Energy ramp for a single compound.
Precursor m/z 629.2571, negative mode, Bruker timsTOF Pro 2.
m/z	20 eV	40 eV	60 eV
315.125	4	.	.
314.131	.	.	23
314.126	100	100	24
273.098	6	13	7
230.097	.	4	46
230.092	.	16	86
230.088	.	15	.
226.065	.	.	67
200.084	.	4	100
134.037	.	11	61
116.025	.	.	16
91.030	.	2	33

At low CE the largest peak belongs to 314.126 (C15H16N5O3-); by high CE, 200.084 (C11H10N3O-) is largest.
Q: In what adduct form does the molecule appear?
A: [2M-H]-
Q: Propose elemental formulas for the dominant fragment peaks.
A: 314.126 C15H16N5O3-, 230.092 C12H12N3O2-, 200.084 C11H10N3O-, 134.037 C6H4N3O-, 116.025 C6H2N3-, 91.030 C5H3N2-
Q: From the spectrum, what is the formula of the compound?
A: C15H17N5O3
Q: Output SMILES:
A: Cc1noc(C(NC(=O)c2cc(C#N)c[nH]2)C2CCOCC2)n1
